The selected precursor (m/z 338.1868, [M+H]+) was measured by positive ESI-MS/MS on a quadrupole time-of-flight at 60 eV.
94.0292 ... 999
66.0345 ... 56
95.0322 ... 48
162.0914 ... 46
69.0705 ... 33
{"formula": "C20H23N3O2", "smiles": "O=C(NC1CCN(c2ccccc2)C1=O)c1cccn1C1CCCC1"}
